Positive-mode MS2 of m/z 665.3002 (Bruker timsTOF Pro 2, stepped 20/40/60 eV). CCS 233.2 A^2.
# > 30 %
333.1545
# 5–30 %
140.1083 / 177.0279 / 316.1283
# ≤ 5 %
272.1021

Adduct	[2M+H]+
Formula	C14H19F3N4O2
Precursor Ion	C28H39F6N8O4+
Fragments	140.1083 C8H14NO+
Name	2-{1-[4-methyl-3-(trifluoromethyl)-1H-pyrazole-5-carbonyl]azepan-4-yl}acetamide
Smiles	Cc1c(C(F)(F)F)n[nH]c1C(=O)N1CCCC(CC(N)=O)CC1
